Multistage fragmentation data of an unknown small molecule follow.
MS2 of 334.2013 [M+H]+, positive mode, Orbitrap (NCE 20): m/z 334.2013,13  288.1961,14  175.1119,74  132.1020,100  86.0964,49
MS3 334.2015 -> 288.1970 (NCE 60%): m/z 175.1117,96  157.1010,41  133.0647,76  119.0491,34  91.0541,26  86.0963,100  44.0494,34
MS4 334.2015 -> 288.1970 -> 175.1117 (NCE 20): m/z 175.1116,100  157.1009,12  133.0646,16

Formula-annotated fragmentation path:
C19H28NO4+ -(CH2O2)-> C18H26NO2+ -(C6H11NO)-> C12H15O+
Elemental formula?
C19H27NO4
What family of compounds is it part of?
Carboxylic acids and derivatives
Enter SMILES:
C1CC(C)(C)Oc2ccc(CC(=O)NC(CC(C)C)C(=O)O)cc21
